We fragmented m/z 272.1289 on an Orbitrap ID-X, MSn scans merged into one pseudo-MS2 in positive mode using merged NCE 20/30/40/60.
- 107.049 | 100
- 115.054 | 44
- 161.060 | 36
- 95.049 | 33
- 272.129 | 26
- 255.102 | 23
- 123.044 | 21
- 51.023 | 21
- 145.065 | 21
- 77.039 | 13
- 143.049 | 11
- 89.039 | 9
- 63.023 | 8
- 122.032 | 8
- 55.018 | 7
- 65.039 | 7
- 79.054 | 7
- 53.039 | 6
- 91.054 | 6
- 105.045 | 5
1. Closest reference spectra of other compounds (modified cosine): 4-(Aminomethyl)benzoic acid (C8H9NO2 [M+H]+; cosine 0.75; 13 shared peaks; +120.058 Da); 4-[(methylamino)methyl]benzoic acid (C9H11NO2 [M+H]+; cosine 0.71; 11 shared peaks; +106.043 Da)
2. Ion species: [M+H]+
3. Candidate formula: C16H17NO3
4. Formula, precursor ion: C16H18NO3+
5. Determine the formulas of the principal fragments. 255.102 C16H15O3+; 161.060 C10H9O2+; 145.065 C10H9O+; 123.044 C7H7O2+; 115.054 C9H7+; 107.049 C7H7O+; 95.049 C6H7O+; 51.023 C4H3+
6. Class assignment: Organoheterocyclic compounds > Isoquinolines and derivatives > Benzylisoquinolines
7. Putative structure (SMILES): Oc1ccc(CC2NCCc3cc(O)c(O)cc32)cc1
8. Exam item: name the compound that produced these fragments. Norcoclaurine
9. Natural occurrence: Gnetum parvifolium, Nelumbo nucifera, Gnetum montanum, Aconitum triphyllum and 3 more
